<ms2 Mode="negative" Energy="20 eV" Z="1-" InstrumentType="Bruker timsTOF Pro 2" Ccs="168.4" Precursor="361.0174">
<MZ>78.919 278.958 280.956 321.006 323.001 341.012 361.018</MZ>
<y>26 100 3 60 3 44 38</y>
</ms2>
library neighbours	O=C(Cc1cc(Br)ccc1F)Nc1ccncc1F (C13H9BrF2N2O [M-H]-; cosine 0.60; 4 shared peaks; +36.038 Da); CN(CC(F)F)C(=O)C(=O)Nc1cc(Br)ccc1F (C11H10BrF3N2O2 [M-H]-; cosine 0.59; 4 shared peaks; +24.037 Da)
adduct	[M-H]-
formula	C14H14BrF3N2O
fragments	341.012 C14H12BrF2N2O-, 321.006 C14H11BrFN2O-, 278.958 C11H5BrFN2O-
smiles	C(C)CN(CC(F)F)C(=O)c1cc2c(F)cc(Br)cc2[nH]1
